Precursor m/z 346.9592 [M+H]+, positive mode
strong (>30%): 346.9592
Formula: C13H7BrN4OS
Instrument: Orbitrap ID-X
Collision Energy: NCE 20
